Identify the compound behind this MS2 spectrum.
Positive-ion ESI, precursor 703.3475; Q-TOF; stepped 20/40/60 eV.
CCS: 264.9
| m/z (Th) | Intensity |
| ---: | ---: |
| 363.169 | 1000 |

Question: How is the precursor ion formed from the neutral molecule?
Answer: [2M+Na]+
Question: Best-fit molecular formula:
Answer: C20H24N2O3
Question: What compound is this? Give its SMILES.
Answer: CN(CC1CC(O)C1)C(=O)NCc1ccc(Oc2ccccc2)cc1
